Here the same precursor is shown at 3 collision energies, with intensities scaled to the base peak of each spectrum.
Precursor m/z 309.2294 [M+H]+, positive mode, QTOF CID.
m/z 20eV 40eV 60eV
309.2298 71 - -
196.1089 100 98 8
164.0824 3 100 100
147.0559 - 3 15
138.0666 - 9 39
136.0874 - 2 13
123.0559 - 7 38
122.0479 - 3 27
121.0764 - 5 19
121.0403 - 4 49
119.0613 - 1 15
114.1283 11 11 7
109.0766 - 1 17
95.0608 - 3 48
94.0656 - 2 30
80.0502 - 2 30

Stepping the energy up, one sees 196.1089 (C9H14N3O2+) lose its lead to 164.0824 (C8H10N3O+).
State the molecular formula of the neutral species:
C16H28N4O2
Give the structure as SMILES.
COCCn1nc(C)c(NC(=O)N2CC(C)CC(C)C2)c1C
